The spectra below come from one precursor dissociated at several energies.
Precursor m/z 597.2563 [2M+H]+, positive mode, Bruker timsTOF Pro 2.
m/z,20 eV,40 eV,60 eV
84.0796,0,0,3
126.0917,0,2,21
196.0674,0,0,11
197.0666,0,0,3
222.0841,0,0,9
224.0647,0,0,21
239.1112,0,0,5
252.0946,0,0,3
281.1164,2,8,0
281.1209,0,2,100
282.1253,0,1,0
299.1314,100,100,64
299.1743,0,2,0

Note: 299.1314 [C13H17F2N4O2+] is the top peak at low CE, replaced by 281.1209 [C13H15F2N4O+] once the energy is high.
Q: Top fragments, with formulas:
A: 299.1314 C13H17F2N4O2+, 281.1209 C13H15F2N4O+, 196.0674 C9H8F2N3+, 126.0917 C7H12NO+
Q: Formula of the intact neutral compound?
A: C13H16F2N4O2
Q: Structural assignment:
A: CN1CCC(CNC(=O)c2cc(C(F)F)ncn2)CC1=O
